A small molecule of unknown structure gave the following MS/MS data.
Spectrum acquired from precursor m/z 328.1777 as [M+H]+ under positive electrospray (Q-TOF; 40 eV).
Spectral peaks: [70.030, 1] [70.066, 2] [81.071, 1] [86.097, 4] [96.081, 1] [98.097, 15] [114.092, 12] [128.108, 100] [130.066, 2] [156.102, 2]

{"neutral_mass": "327.1695", "precursor_ion": "C17H22N5O2+", "fragments": "128.108 C7H14NO+; 114.092 C6H12NO+; 98.097 C6H12N+", "formula": "C17H21N5O2", "rdbe": "10", "groups": "amide; benzene ring; morpholine", "smiles": "CC1(C)CN(C(=O)Cn2nnnc2C=Cc2ccccc2)CCO1"}
